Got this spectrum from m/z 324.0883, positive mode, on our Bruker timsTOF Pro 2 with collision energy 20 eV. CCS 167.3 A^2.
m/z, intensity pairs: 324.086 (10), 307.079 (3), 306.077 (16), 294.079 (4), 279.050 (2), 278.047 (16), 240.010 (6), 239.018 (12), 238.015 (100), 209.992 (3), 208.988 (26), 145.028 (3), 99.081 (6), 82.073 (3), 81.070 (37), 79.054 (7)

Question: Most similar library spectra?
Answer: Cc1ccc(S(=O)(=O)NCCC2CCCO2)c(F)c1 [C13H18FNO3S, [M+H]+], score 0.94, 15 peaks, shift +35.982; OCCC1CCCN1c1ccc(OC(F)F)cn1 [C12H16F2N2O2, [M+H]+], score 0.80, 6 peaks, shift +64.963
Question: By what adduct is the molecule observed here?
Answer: [M+H]+
Question: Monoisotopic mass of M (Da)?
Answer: 323.0803
Question: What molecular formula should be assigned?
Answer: C13H16F3NO3S
Question: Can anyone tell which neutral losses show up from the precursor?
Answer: H2O (water) to 306.077, CH2O (formaldehyde) to 294.079
Question: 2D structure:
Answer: O=S(=O)(NCCC1CCCO1)c1ccc(C(F)(F)F)cc1
